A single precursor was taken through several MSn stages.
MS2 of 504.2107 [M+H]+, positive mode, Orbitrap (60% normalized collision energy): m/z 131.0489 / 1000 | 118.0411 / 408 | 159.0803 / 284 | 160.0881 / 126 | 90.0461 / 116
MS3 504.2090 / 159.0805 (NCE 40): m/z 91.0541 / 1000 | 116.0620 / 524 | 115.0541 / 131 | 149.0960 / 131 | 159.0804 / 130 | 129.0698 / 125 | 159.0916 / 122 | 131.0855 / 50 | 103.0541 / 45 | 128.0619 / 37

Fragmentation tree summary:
C26H29F3N3O4+, minus C15H18F3N3O3 gives C11H11O+
Formula: C26H28F3N3O4
Smiles: CCCC(Oc1cc(C)c(-n2cc(C(F)(F)F)cn2)c(C)c1)c1ccc(C(=O)NCCC(=O)O)cc1
Name: glucagon receptor antagonists-4
